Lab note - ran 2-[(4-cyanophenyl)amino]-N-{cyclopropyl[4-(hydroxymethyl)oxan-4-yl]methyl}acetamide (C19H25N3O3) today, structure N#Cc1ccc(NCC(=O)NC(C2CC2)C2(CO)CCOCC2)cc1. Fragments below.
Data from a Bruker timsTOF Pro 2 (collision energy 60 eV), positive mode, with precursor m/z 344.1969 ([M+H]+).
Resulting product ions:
**large [over 30%]** 77.039 [C6H5+] / 79.055 [C6H7+] / 91.055 [C7H7+] / 131.061 [C8H7N2+]
**medium [5 to 30%]** 81.070 [C6H9+] / 83.050 [C5H7O+] / 93.071 [C7H9+] / 95.086 [C7H11+] / 103.055 [C8H7+] / 104.050 [C7H6N+] / 105.070 [C8H9+]
**small [up to 5%]** 97.066 [C6H9O+] / 102.035 [C7H4N+] / 103.042 [C7H5N+] / 107.086 [C8H11+] / 109.065 [C7H9O+] / 176.083 [C9H10N3O+]
CCS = 188.7
